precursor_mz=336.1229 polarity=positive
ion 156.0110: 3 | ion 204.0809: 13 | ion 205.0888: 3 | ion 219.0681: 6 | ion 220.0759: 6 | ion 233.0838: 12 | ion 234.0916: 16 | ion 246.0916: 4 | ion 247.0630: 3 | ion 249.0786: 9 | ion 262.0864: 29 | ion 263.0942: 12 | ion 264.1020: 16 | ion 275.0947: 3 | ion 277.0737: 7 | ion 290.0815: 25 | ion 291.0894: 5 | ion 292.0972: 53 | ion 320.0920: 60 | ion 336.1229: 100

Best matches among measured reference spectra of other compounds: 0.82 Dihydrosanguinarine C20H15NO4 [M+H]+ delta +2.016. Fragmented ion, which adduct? [M]+. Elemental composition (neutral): C20H18NO4+. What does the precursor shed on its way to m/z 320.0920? CH4. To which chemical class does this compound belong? Alkaloids and derivatives > Protoberberine alkaloids and derivatives. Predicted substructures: methoxy; benzene ring; pyridine. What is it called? Epiberberine. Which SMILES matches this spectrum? COc1cc2c(cc1OC)-c1cc3ccc4c(c3c[n+]1CC2)OCO4. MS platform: Orbitrap ID-X, MSn scans merged into one pseudo-MS2. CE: NCE 20/40/60 merged.
